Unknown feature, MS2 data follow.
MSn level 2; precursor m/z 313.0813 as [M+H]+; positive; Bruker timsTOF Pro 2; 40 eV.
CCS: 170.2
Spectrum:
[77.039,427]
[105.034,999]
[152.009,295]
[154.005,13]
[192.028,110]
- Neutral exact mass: 312.0733
- Neutral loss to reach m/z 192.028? C7H7NO
- What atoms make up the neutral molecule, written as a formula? C17H13FN2OS
- Ring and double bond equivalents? 12
- What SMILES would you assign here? O=C(NCc1nc(-c2ccccc2F)cs1)c1ccccc1
